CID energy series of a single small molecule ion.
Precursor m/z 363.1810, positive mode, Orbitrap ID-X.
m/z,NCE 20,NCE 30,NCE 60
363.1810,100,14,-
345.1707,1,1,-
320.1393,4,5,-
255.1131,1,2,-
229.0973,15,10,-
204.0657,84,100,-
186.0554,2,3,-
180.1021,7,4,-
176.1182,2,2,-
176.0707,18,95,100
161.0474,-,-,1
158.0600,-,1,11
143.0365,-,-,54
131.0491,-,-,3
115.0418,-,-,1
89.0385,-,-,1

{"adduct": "[M+H]+", "fragments": "229.0973 C13H13N2O2+, 158.0600 C10H8NO+, 143.0365 C9H5NO+", "formula": "C21H22N4O2", "smiles": "c1c(C(=O)N2CCN(c3cnccc3C)CC2)nc(OC)c2ccccc12"}
